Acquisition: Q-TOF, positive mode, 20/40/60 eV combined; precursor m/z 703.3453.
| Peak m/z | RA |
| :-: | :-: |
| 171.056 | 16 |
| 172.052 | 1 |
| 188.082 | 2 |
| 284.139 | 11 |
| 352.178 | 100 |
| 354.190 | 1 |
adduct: [2M+H]+
neutral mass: 351.1695
precursor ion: C38H43N10O4+
fragments: 352.178 C19H22N5O2+; 284.139 C16H18N3O2+; 171.056 C10H7N2O+
formula: C19H21N5O2
rdbe: 12
groups: amide; alcohol; benzene ring; imidazole; pyrazole
smiles: O=C(NC1CC(Cn2ccnc2)CC1O)c1ccc(-c2cn[nH]c2)cc1
